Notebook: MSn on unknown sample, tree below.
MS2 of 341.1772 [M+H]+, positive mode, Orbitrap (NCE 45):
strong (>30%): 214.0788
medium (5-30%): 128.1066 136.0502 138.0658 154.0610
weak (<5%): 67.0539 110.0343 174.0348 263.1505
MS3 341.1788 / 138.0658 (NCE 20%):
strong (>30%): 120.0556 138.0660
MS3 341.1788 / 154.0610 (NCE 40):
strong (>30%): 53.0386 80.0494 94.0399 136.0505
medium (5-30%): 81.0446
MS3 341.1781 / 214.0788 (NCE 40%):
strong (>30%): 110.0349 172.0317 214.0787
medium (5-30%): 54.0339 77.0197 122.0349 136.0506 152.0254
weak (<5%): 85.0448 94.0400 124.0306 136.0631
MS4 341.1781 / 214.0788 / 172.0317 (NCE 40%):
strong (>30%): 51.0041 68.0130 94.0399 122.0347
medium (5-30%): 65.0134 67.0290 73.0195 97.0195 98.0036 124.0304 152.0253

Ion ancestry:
C16H23F2N4O2+, minus C10H15F2NO gives C6H8N3O+
C16H23F2N4O2+, minus C10H15F2N gives C6H8N3O2+
C16H23F2N4O2+, minus C7H13NO gives C9H10F2N3O+, minus C3H6 gives C6H4F2N3O+
1. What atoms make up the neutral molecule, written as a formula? C16H22F2N4O2
2. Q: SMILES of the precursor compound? CC1CC(C(F)F)n2ncc(C(=O)N3CCOC4CCCC43)c2N1
